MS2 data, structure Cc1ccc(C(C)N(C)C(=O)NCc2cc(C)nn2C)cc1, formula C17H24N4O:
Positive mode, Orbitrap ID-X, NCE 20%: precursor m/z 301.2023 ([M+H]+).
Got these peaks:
High [above 30% of base peak]: m/z 152.0820 [C7H10N3O+] 119.0857 [C9H11+] 97.0761 [C5H9N2+] 301.2030 [C17H25N4O+]
Mid [5-30%]: m/z 183.1245 [C8H15N4O+]
Low [below 5%]: m/z 109.0762 [C6H9N2+] 150.1279 [C10H16N+]
